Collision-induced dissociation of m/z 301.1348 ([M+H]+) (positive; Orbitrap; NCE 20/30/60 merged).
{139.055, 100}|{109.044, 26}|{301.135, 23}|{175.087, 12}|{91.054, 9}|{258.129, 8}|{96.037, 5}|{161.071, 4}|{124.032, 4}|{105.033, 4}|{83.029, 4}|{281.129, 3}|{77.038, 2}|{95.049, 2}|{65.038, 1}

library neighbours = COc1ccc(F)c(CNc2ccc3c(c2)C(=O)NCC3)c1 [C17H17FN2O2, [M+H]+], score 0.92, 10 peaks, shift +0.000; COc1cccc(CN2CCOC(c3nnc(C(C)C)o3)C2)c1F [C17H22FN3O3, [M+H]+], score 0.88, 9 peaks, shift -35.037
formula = C17H17FN2O2
diagnostic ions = 109.044 = fluorobenzyl; 105.033 = benzoyl; 91.054 = benzyl/tropylium; 77.038 = phenyl
smiles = COc1cccc(CNc2ccc3c(c2)C(=O)NCC3)c1F
